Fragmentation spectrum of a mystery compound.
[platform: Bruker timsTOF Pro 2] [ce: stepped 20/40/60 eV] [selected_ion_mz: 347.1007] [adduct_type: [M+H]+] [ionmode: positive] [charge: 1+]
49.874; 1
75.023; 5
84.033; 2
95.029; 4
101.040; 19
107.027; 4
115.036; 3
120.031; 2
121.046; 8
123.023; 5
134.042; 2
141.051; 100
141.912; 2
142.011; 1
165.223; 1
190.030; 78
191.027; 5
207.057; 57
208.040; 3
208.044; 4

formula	C18H13F3N2O2
smiles	o1nc(C(=O)NC(C)c2ccc(F)c(F)c2)cc1-c1ccccc1F
